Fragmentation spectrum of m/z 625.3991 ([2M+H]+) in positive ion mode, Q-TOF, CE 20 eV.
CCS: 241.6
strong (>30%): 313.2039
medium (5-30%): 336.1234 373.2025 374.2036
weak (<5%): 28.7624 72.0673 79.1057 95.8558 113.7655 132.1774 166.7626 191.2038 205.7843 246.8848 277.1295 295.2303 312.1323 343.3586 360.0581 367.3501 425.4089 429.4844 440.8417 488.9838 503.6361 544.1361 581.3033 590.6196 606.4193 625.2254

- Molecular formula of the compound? C18H24N4O
- Formula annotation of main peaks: 313.2039 C18H25N4O+
- Structure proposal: Cc1c(C(=O)N2CCC(C)(C)C(c3ccccc3)C2)nnn1C
